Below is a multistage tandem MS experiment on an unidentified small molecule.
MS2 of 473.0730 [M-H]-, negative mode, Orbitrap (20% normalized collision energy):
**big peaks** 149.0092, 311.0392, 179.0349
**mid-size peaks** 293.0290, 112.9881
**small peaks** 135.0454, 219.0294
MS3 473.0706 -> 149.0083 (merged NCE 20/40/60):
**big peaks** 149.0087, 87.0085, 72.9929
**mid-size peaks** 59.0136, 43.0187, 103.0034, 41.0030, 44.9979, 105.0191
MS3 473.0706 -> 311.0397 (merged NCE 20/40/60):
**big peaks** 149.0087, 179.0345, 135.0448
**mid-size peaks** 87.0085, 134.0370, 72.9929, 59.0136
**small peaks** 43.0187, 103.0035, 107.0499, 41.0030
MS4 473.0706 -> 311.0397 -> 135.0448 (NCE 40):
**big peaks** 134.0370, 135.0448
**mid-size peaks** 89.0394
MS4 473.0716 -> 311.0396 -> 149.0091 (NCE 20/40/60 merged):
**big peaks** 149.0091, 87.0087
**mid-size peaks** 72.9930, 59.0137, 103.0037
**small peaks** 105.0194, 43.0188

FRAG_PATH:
C22H17O12- -(C18H12O6)-> C4H5O6-
C22H17O12- -(C9H6O3)-> C13H11O9- -(C5H4O7)-> C8H7O2-
C22H17O12- -(C9H6O3)-> C13H11O9- -(C9H6O3)-> C4H5O6-
{"formula": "C22H18O12", "np_class": "Shikimates and Phenylpropanoids > Phenylpropanoids (C6-C3)", "smiles": "OC(=O)C(OC(=O)C=Cc1ccc(O)c(O)c1)C(OC(=O)C=Cc1ccc(O)c(O)c1)C(=O)O", "name": "Chicoric acid"}
